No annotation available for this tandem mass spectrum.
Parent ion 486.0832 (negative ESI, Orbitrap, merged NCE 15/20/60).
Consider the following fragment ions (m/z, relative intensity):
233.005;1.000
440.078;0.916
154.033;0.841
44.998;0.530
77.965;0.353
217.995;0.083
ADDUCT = [M+HCOO]-
FORMULA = C18H23N3O4S3
GROUPS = amide, sulfonamide, piperidine, thiophene
SMILES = s1cc(C(=O)N(C)C)cc1S(=O)(=O)N1CCC(C(=O)NCc2cccs2)CC1
NAME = 1-{[4-(DIMETHYLCARBAMOYL)THIOPHEN-2-YL]SULFONYL}-N-[(THIOPHEN-2-YL)METHYL]PIPERIDINE-4-CARBOXAMIDE
